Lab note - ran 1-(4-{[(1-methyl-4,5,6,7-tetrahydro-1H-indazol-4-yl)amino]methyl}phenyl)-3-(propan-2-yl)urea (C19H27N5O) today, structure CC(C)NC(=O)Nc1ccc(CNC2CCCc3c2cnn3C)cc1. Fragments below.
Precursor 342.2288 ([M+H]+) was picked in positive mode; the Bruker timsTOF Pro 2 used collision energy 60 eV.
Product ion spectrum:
- +++ (>30%): 93.0571 [C6H7N+] / 106.0665 [C7H8N+] / 135.0920 [C8H11N2+]
- ++ (5-30%): 92.0577 / 137.1088 [C8H13N2+]
Ion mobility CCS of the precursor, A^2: 179.5
